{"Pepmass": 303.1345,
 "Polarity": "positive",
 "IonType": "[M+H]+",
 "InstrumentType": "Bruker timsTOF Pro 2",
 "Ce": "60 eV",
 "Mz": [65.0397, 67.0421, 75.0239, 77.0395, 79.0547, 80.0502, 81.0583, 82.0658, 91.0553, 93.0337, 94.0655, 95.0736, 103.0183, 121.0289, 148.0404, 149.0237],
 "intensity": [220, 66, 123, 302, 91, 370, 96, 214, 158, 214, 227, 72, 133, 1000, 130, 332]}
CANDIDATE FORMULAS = C9H18N8O2S (-0.4 ppm), C16H18N2O4 (+1.9 ppm), C11H24F2N2OS2 (-8.6 ppm), C14H17F3N2O2 (+10.0 ppm); 41 CHNOPSFCl formulas within 10 ppm
FORMULA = C16H18N2O4
RDBE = 9
SMILES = n1oc(CC)c(CNC(=O)c2cccc(C(=O)O)c2)c1CC
